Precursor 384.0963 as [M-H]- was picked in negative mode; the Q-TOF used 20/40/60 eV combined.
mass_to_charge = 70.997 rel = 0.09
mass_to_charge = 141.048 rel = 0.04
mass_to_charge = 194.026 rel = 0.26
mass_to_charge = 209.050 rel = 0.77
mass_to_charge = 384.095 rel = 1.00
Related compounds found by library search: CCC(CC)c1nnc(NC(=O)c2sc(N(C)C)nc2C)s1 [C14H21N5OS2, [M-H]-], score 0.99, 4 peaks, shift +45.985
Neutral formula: C18H19N5OS2
Total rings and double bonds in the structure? 12
Substructure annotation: amide; benzene ring; thiazole
Which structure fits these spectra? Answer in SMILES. Cc1nc(N(C)C)sc1C(=O)Nc1nnc(C2(c3ccccc3)CC2)s1
